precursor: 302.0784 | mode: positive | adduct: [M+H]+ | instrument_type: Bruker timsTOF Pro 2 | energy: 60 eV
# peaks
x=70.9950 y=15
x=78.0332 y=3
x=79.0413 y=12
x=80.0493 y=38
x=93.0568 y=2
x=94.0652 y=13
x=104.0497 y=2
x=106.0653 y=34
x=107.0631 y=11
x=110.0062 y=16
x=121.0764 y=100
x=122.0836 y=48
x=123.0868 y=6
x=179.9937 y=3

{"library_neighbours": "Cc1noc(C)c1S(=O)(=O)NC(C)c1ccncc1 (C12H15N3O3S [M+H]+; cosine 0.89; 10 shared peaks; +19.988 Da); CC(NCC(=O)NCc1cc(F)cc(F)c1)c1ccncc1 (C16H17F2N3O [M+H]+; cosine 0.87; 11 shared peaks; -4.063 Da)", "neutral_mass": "301.0707", "candidate_formulas": "C15H15N3S2 (+1.3 ppm), C7H17ClN5O4P (+1.5 ppm), C6H14Cl2FN9 (-7.3 ppm), C10H21FNO2PS2 (-8.0 ppm); 48 CHNOPSFCl formulas within 10 ppm", "formula": "C15H15N3S2", "smiles": "N(Cc1csc(-c2cccs2)n1)C(C)c1ccncc1"}
